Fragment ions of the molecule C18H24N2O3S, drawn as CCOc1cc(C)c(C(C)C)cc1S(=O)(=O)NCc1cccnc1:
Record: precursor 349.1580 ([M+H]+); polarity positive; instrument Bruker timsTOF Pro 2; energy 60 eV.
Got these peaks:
mz,intensity
182.041,4
135.081,4
133.066,14
121.065,2
120.093,4
119.086,4
117.070,4
115.055,7
109.076,13
107.061,100
105.070,24
103.054,3
92.050,15
91.054,16
80.049,45
79.042,40
78.034,2
77.039,6
65.038,2
Ion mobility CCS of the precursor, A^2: 192.0
